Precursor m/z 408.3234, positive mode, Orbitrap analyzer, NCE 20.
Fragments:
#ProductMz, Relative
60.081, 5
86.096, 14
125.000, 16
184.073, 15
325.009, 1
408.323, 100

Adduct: [M]+
Formula: C21H47NO4P+
Fragments: 184.073 C5H15NO4P+; 125.000 C2H6O4P+; 86.096 C5H12N+
Diagnostic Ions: 184.073 = phosphocholine head group, 60.081 = protonated trimethylamine
Class: Organic nitrogen compounds > Organonitrogen compounds > Quaternary ammonium salts
Name: Miltefosine
Smiles: CCCCCCCCCCCCCCCCOP(=O)(O)OCC[N+](C)(C)C
Reported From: Xenorhabdus nematophila, Carica papaya
